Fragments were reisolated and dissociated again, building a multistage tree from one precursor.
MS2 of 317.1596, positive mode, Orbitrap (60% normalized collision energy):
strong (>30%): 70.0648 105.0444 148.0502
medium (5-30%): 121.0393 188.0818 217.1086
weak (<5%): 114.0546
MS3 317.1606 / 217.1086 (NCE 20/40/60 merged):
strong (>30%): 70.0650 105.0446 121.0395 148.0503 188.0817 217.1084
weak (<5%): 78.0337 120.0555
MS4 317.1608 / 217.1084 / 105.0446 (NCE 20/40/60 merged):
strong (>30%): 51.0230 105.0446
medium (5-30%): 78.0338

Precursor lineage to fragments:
C16H21N4O3+, minus C5H8O2 gives C11H13N4O+, minus C5H8N2O gives C6H5N2+
adduct	[M+H]+
formula	C16H20N4O3
smiles	CC(C)(C)OC(=O)N1CCCC1c1nc(-c2ccncc2)no1
